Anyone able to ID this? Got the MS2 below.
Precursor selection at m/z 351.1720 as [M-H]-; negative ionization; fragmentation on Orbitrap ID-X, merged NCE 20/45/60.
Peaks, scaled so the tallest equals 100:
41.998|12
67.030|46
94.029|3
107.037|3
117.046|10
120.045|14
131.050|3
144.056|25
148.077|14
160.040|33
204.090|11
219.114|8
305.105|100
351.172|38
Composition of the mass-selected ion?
C21H23N2O3-
Product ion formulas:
305.105 C19H15NO3-; 219.114 C12H15N2O2-; 204.090 C11H12N2O2-; 160.040 C9H6NO2-; 148.077 C9H10NO-; 120.045 C7H6NO-; 41.998 CNO-
m/z 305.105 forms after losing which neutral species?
C2H8N
Identify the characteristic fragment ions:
41.998 = cyanate
Suggest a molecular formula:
C21H24N2O3
Unsaturation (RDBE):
11
Write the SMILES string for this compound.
COc1ccc(N2CC(CNC(=O)CCc3ccccc3)CC2=O)cc1
